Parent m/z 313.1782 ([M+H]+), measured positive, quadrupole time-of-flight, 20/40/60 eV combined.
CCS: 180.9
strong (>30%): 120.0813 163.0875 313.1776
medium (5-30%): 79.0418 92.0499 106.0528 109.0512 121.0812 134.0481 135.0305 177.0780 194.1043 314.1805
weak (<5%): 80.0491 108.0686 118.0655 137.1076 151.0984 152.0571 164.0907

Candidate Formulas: C18H23F3O (+2.6 ppm), C16H20N6O (+3.4 ppm), C11H26FN4O3P (-5.5 ppm), C15H30ClFOS (+6.2 ppm), C14H30Cl2N2O (-8.3 ppm); 30 CHNOPSFCl formulas within 10 ppm
Formula: C16H20N6O
Name: 3-[4-cyano-1-(propan-2-yl)-1H-pyrazol-3-yl]-1-[1-(pyridin-4-yl)propyl]urea
Smiles: N(C(=O)Nc1nn(C(C)C)cc1C#N)C(CC)c1ccncc1
